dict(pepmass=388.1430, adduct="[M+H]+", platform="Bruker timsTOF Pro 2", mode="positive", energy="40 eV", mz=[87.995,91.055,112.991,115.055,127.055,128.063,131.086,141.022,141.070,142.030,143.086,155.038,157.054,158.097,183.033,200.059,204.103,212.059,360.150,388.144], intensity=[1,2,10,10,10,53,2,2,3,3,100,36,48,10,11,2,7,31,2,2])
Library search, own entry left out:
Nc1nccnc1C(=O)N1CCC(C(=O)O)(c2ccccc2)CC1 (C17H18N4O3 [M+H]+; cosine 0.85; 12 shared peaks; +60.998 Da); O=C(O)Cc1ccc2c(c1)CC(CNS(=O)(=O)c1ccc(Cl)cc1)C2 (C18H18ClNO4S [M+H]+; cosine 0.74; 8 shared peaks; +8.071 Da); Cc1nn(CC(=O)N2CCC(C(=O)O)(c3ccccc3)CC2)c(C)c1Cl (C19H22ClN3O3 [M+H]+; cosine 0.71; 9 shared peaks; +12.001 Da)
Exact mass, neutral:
387.1350
Best-fit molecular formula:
C20H22ClN3O3
Formula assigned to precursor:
C20H23ClN3O3+
What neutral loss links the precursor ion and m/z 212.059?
C11H12O2
What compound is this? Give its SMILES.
CC(C)c1ncc(Cl)c(C(=O)N2CCC(C(=O)O)(c3ccccc3)CC2)n1
